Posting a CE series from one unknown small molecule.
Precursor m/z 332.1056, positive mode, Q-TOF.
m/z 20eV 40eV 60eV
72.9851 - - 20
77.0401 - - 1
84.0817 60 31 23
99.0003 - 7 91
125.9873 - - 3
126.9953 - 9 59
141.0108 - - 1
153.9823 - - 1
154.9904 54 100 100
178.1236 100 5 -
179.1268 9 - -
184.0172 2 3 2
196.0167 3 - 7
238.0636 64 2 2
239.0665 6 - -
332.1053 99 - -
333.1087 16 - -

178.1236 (C11H16NO+) rules the low-energy spectrum, and 154.9904 (C7H4ClO2+) rules the high-energy one.
1. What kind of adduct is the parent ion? [M+H]+
2. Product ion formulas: 238.0636 C12H13ClNO2+, 178.1236 C11H16NO+, 154.9904 C7H4ClO2+, 126.9953 C6H4ClO+, 99.0003 C5H4Cl+, 84.0817 C5H10N+
3. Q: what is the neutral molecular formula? C18H18ClNO3
4. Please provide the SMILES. O=C(c1cc(Cl)ccc1O)N1CCC(Oc2ccccc2)CC1
